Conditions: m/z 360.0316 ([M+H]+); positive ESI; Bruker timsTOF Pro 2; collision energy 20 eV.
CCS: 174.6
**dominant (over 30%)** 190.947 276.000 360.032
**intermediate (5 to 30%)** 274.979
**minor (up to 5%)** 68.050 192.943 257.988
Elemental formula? C14H12Cl2FN3O3
Structure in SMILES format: Cc1nnc(C2CC(O)CN2C(=O)c2cc(F)c(Cl)cc2Cl)o1
